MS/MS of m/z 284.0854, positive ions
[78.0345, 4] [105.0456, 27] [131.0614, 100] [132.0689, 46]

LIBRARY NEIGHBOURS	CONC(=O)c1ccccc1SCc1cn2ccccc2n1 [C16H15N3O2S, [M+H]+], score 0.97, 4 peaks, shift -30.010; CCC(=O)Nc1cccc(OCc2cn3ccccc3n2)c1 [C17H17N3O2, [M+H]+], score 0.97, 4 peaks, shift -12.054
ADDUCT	[M+H]+
CANDIDATE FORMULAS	C9H12F3N3O4 (+0.5 ppm), C15H13N3OS (+0.7 ppm), C12H11F2N3O3 (+4.5 ppm), C11H19ClFNO2S (-9.8 ppm); 34 CHNOPSFCl formulas within 10 ppm
FORMULA	C15H13N3OS
FRAGMENTS	132.0689 C8H8N2+; 131.0614 C8H7N2+
SMILES	c1c(CSc2ccc(C(N)=O)cc2)nc2ccccn12
NAME	4-[({imidazo[1,2-a]pyridin-2-yl}methyl)sulfanyl]benzamide
INSTRUMENT	Bruker timsTOF Pro 2
COLLISION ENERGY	40 eV
CCS	160.7
